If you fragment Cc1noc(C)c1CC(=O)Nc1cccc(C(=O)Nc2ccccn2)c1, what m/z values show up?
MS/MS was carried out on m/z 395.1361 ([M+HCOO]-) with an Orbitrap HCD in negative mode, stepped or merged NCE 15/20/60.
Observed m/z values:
41.9981|5,67.0184|2,69.0341|8,83.0498|3,92.0501|9,93.0453|2,110.0607|10,119.0246|2,212.0824|4,238.0618|4,349.1303|100
